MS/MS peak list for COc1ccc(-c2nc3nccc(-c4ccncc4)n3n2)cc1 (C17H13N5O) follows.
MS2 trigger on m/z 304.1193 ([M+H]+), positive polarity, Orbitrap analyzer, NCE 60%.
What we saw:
major, >30%: 289.096 / 261.101 / 157.063 / 156.056 | moderate, 5-30%: 304.120 / 288.088 / 174.066 / 161.071 / 130.052 / 122.060 / 108.057
